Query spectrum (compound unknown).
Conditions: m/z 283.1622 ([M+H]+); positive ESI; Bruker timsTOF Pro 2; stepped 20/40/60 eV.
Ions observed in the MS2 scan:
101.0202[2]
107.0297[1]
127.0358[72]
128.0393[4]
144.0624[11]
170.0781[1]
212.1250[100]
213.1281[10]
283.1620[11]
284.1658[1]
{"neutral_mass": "282.1544", "precursor_ion": "C15H21F2N2O+", "fragments": "212.1250 C12H16F2N+; 144.0624 C7H8F2N+; 127.0358 C7H5F2+", "formula": "C15H20F2N2O", "rdbe": "6", "groups": "amide, secondary amine, benzene ring, aryl fluoride", "smiles": "CNCC(=O)N(Cc1cc(F)ccc1F)C1CCCC1"}
